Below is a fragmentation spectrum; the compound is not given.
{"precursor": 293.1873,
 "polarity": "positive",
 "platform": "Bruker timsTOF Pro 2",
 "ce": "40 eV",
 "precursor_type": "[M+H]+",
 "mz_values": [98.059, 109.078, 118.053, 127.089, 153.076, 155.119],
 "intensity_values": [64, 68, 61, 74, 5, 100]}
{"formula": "C16H24N2O3", "smiles": "CCOc1ccccc1OCCCC(=O)N1CCC(N)C1", "name": "1-(3-aminopyrrolidin-1-yl)-4-(2-ethoxyphenoxy)butan-1-one"}
